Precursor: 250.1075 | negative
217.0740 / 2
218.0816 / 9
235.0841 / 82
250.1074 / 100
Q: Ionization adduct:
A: [M-H]-
Q: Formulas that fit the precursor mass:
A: C7H18N5O3P (+0.2 ppm), C8H18ClN5O2 (-0.5 ppm), C14H18FNS (+1.5 ppm), C11H19F2NOS (-3.0 ppm), C13H17NO4 (-3.9 ppm)
Q: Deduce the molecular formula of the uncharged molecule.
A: C13H17NO4
Q: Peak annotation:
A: 235.0841 C12H13NO4-, 218.0816 C12H12NO3-
Q: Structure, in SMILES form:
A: C=CCc1cc(OC)c(O)c(C(=O)NCCO)c1
Q: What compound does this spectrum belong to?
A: Alibendol
Q: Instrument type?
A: Orbitrap ID-X
Q: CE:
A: NCE 20%
